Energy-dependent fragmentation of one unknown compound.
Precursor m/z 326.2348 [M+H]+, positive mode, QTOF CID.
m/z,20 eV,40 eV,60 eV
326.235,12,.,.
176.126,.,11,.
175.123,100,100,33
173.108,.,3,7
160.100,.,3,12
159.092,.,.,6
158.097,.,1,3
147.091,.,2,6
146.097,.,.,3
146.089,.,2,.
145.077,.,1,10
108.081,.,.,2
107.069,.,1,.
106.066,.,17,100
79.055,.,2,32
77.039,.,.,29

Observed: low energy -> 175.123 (C11H15N2+) base peak; high energy -> 106.066 (C7H8N+) base peak.
Product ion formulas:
175.123 C11H15N2+; 160.100 C10H12N2+; 106.066 C7H8N+; 77.039 C6H5+
Which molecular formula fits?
C19H27N5
Structure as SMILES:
Cc1ccc(CNc2ccnc(C(C)(C)C)n2)c(N2CCCC2)n1
